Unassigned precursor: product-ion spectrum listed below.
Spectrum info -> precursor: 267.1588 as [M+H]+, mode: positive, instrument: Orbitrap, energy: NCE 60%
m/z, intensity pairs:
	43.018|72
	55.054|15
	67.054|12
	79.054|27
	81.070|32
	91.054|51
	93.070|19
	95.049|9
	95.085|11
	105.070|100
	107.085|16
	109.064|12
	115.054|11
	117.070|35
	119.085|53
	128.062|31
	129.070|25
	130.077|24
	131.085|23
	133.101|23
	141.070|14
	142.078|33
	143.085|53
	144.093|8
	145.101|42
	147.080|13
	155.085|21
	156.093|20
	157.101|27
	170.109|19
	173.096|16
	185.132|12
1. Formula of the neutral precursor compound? C15H22O4
2. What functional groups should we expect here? lactone; alcohol
3. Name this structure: Zedoalactone c
4. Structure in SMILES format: CC1=C2CC3C(CCC3(C)O)C(C)(O)CC2OC1=O
5. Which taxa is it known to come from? Curcuma zedoaria, Curcuma phaeocaulis, Curcuma aeruginosa
